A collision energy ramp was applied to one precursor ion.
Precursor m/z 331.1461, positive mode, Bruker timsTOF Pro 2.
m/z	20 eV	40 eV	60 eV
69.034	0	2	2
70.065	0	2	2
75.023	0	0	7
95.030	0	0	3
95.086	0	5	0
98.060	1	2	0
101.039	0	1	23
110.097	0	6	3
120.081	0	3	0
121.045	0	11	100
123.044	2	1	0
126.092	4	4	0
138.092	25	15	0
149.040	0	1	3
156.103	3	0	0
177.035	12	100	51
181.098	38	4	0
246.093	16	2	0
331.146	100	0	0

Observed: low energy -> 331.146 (C18H20FN2O3+) base peak; high energy -> 121.045 (C8H6F+) base peak.
- Note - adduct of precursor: [M+H]+
- Can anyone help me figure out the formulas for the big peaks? 246.093 C14H13FNO2+; 177.035 C10H6FO2+; 121.045 C8H6F+; 101.039 C8H5+
- Based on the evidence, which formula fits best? C18H19FN2O3
- Suggested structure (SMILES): Cc1ccc(F)c2oc(C(=O)N3CCC(N4CCCC4=O)C3)cc12
